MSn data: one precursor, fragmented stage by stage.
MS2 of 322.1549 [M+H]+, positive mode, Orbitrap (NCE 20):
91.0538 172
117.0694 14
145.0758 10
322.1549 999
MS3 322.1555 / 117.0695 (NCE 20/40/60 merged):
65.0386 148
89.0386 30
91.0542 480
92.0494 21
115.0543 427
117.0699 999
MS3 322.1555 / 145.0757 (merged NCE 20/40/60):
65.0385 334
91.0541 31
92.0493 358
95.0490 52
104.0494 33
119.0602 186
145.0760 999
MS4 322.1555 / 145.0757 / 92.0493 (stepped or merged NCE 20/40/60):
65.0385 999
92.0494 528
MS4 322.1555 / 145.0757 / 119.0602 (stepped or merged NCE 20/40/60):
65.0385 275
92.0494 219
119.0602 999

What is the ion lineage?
C19H20N3O2+, minus C10H11NO2 gives C9H9N2+, minus C3H3N gives C6H6N+
C19H20N3O2+, minus C10H11NO2 gives C9H9N2+, minus C2H2 gives C7H7N2+
FORMULA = C19H19N3O2
SMILES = O=C(COCc1ccccc1)N1CC(n2cnc3ccccc32)C1
